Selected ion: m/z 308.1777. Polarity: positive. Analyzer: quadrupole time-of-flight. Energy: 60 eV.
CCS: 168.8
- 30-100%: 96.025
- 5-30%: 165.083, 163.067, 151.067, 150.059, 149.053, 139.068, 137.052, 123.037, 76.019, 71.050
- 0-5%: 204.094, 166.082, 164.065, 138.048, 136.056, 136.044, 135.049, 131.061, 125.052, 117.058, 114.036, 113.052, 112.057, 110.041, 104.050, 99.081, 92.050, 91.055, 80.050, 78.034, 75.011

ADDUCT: [M+H]+
CANDIDATE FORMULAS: C16H22FN3O2 (+2.7 ppm), C11H22F5N3O (+6.9 ppm), C13H26FN3O2S (-8.3 ppm); 17 CHNOPSFCl formulas within 10 ppm
FORMULA: C16H22FN3O2
GROUPS: amide; pyridine; piperazine; aryl fluoride
SMILES: CCOC1(C(=O)N2CCN(c3cccc(F)n3)CC2)CCC1
NAME: 1-(1-ethoxycyclobutanecarbonyl)-4-(6-fluoropyridin-2-yl)piperazine
